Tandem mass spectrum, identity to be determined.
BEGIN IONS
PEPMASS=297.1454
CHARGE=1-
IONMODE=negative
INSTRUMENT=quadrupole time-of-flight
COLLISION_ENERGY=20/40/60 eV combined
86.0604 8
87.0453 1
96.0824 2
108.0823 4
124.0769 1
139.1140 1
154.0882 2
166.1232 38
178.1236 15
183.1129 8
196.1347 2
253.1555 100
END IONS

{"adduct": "[M-H]-", "fragments": "253.1555 C13H21N2O3-, 183.1129 C9H15N2O2-, 178.1236 C11H16NO-, 166.1232 C10H16NO-, 86.0604 C4H8NO-", "formula": "C14H22N2O5", "smiles": "CNC(=O)C12CCOCC1CN(C(=O)C(C)(C)C(=O)O)C2"}
